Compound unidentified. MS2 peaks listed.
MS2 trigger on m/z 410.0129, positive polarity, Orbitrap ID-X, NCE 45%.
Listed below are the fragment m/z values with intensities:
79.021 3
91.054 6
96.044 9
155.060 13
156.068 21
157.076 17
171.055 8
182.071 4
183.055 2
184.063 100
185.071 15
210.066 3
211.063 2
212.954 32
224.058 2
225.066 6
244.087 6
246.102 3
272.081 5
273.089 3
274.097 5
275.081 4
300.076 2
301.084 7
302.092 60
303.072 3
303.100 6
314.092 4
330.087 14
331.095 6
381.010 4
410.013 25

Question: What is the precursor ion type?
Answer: [M+H]+
Question: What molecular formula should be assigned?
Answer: C19H12BrN3O3
Question: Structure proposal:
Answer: Brc1cc2c(cc1C=Nc1c(-c3ccco3)nc3ccccn13)OCO2
